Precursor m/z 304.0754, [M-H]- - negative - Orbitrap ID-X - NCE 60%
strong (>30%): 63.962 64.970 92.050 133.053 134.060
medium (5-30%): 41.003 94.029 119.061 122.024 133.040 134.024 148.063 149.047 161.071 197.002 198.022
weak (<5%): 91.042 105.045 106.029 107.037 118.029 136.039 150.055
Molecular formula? C14H15N3O3S. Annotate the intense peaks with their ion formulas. 198.022 C8H8NO3S-, 197.002 C7H5N2O3S-, 134.060 C8H8NO-, 133.053 C8H7NO-, 92.050 C6H6N-, 64.970 HO2S-, 63.962 O2S-, 41.003 C2HO-. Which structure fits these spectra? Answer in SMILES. CC(=O)Nc1ccc(S(=O)(=O)NCc2cccnc2)cc1.
